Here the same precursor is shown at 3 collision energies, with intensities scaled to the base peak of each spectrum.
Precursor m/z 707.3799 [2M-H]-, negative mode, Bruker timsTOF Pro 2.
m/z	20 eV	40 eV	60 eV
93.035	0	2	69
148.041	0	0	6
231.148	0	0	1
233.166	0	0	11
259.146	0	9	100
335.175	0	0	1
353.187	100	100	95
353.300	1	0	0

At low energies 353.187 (C21H25N2O3-) dominates the spectrum; 259.146 (C15H19N2O2-) does so at high energies.
FRAGMENTS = 353.187 C21H25N2O3-; 259.146 C15H19N2O2-; 233.166 C14H21N2O-; 93.035 C6H5O-
FORMULA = C21H26N2O3
SMILES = c1cccc(CC(CNC(=O)CNC(=O)c2ccc(O)cc2)C(C)C)c1
